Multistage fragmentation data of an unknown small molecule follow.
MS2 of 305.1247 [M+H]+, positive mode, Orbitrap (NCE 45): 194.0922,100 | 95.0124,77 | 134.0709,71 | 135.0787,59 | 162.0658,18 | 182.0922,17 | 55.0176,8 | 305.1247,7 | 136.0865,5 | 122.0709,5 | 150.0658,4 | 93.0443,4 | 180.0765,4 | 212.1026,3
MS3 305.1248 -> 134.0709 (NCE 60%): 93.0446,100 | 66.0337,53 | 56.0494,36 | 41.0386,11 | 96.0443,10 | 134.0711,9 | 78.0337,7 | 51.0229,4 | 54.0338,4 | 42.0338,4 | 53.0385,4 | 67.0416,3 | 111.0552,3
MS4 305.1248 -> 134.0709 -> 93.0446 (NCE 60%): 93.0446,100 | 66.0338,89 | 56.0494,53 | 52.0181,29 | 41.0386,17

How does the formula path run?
C14H17N4O4+ -(C7H9NO4)-> C7H8N3+ -(C2H3N)-> C5H5N2+
{"formula": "C14H16N4O4", "smiles": "COC(=O)C1CCc2nnc(CNC(=O)c3ccco3)n2C1"}
